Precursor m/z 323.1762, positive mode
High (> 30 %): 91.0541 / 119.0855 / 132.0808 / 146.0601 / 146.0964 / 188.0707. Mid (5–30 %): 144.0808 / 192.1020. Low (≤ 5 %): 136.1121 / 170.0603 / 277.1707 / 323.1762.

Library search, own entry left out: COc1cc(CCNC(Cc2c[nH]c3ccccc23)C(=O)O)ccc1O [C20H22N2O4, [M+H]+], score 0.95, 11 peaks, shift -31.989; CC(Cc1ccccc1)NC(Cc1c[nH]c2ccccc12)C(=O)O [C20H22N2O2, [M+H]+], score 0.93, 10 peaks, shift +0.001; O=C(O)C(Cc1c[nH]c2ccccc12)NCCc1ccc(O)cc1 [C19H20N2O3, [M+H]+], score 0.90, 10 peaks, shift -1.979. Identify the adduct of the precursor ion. [M+H]+. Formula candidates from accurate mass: C13H22N8S (+0.3 ppm), C17H23FN2O3 (-1.1 ppm), C20H22N2O2 (+2.5 ppm); 15 CHNOPSFCl formulas within 5 ppm. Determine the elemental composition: C20H22N2O2. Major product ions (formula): 188.0707 C11H10NO2+, 146.0964 C10H12N+, 146.0601 C9H8NO+, 132.0808 C9H10N+, 119.0855 C9H11+. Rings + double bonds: 11. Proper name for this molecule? N-(2-phenylpropyl)tryptophan. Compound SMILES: CC(CNC(Cc1c[nH]c2ccccc12)C(=O)O)c1ccccc1. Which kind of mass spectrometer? Orbitrap ID-X. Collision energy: NCE 30.
